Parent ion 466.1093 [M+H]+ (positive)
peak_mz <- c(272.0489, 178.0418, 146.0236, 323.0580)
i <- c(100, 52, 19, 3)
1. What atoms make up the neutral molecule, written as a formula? C23H20ClN5O2S
2. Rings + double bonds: 16
3. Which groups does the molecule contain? amide; benzene ring; indole; aryl chloride
4. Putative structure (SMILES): O=C(NCCc1c[nH]c2ccc(Cl)cc12)c1cccc(NC(=O)c2nnc(C3CC3)s2)c1
5. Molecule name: N-(3-{[2-(5-CHLORO-1H-INDOL-3-YL)ETHYL]CARBAMOYL}PHENYL)-5-CYCLOPROPYL-1,3,4-THIADIAZOLE-2-CARBOXAMIDE
6. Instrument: Orbitrap ID-X
7. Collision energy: 30% (normalized)
